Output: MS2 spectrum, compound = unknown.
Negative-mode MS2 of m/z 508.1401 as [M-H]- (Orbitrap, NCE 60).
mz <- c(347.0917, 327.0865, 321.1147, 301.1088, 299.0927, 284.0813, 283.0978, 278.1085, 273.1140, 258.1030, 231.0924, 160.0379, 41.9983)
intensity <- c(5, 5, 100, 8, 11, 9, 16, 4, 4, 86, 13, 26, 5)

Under [M-H]-, neutral M equals 508.1401 + 1.0073 = 509.1474 Da.
Candidate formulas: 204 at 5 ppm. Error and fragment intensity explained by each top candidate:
C15H27N9O7S2 -0.2 ppm, 100%
C26H19F4N5O2 -0.2 ppm, 99%
C17H21F5N9O2P -0.4 ppm, 100%
C20H21F2N7O7 +0.6 ppm, 100%
Coverage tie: C26H19F4N5O2 and C15H27N9O7S2. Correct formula C26H19F4N5O2, mass error -0.2 ppm, RDBE 18.
Can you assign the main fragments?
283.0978 C18H11N4-, loss of C8H7F4NO2
273.1140 C17H13N4-, loss of C9H5F4NO2
258.1030 C17H12N3-, loss of C9H6F4N2O2
231.0924 C16H11N2-, loss of C10H7F4N3O2
160.0379 C7H5F3N-, loss of C19H13FN4O2
41.9983 CNO-, loss of C25H18F4N4O; cyanate
Answer: C26H19F4N5O2, Cc1cnc(-c2ccc(-c3ccc(NC(=O)Nc4cccc(C(F)(F)F)c4)cc3F)c3c2C(=O)NC3)[nH]1
